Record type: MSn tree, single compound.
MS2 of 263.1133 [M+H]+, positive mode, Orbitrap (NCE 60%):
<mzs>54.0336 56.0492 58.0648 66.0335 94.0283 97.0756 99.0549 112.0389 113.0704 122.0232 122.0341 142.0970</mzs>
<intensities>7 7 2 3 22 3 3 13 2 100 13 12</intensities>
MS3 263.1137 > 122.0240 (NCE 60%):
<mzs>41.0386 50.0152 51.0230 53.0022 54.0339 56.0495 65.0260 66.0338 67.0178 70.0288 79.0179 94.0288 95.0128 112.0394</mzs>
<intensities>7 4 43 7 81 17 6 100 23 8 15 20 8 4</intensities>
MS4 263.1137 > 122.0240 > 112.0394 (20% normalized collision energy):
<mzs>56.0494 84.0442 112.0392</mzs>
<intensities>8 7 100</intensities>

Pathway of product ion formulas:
C12H15N4O3+ -(C6H11N3O)-> C6H4NO2+
Which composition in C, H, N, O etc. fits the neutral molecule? C12H14N4O3
SMILES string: O=C(c1ccc(=O)[nH]c1)N1CCN2C(=O)NCC2C1
Identify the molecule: 7-(6-hydroxypyridine-3-carbonyl)-octahydroimidazo[1,5-a]pyrazin-3-one
